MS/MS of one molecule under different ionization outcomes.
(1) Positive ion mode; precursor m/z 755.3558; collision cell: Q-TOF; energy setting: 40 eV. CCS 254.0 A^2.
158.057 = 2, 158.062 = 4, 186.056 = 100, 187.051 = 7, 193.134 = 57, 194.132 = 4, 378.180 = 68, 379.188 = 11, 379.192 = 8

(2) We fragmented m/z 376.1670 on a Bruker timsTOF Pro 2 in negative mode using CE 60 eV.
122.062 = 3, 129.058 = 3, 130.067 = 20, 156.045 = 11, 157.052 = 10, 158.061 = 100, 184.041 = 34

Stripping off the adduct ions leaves 377.1743 from 755.3558 as [2M+H]+, 377.1743 from 376.1670 as [M-H]-.
1. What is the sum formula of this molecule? C22H23N3O3
2. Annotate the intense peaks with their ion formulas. from the [2M+H]+ precursor, 378.180 C22H24N3O3+, 193.134 C11H17N2O+, 186.056 C11H8NO2+
3. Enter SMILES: Cc1c(NC(=O)Cc2cc3ccccc3[nH]c2=O)cccc1N1CCOCC1
